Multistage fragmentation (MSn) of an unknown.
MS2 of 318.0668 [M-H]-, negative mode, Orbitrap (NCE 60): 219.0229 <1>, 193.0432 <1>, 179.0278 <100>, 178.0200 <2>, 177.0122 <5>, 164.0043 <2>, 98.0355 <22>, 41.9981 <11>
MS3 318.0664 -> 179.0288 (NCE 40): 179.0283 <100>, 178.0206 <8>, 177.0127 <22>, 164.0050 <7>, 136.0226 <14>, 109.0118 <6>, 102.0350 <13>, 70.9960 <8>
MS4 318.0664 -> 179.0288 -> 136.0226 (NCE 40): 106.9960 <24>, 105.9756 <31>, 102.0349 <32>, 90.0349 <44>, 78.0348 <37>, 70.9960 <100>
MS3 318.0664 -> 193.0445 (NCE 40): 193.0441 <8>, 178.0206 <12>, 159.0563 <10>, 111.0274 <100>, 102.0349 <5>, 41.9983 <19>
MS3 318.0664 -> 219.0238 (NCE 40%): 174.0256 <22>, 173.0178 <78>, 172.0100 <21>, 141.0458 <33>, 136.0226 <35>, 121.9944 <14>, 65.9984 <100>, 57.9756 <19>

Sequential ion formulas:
C13H12N5O3S- -(C5H5N3O2)-> C8H7N2OS- -(CHNO)-> C7H6NS-
C13H12N5O3S- -(C4H3N3O2)-> C9H9N2OS-
C13H12N5O3S- -(C3H5N3O)-> C10H7N2O2S-
FORMULA	C13H13N5O3S
SMILES	Cc1noc(NC(=O)Cn2cnc3sc(C)c(C)c3c2=O)n1
